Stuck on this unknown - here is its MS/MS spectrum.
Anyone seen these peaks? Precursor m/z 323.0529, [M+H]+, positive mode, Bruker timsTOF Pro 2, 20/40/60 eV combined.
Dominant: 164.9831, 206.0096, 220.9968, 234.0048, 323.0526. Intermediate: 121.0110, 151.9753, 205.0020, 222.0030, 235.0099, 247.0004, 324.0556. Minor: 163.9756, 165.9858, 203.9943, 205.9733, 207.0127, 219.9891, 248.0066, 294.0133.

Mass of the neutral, [M+H]+ basis: 323.0529 - 1.0073 = 322.0456 Da
Q: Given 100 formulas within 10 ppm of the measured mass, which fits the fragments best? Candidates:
C10H11FN2O9 +2.4 ppm, 83%
C7H16Cl2N4O6 +2.9 ppm, 50%
C8H13F3N2O6S +3.0 ppm, 85%
C14H14N2O3S2 +3.2 ppm, 85%
C11H10ClF3N4O2 +3.7 ppm, 47%
Rather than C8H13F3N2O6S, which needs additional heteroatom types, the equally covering C14H14N2O3S2 is selected (+3.2 ppm, RDBE 9).
So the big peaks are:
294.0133 C12H10N2O3S2+, loss of C2H5
247.0004 C11H7N2OS2+, loss of C3H8O2
234.0048 C11H8NOS2+, loss of C3H7NO2
220.9968 C10H7NOS2+, loss of C4H8NO2
219.9891 C10H6NOS2+, loss of C4H9NO2
206.0096 C10H8NS2+, loss of C4H7NO3
205.9733 C9H4NOS2+, loss of C5H11NO2
205.0020 C10H7NS2+, loss of C4H8NO3
203.9943 C10H6NS2+, loss of C4H9NO3
Pieces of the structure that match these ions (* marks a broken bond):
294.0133 *ONC(=O)COc1cc2sc(C)nc2c2sccc12
234.0048 *COc1cc2sc(C)nc2c2sccc12
220.9968 *Oc1cc2sc(C)nc2c2sccc12
219.9891 *Oc1cc2sc(C)nc2c2sccc12
The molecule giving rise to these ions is CCONC(=O)COc1cc2sc(C)nc2c2sccc12 (C14H14N2O3S2).
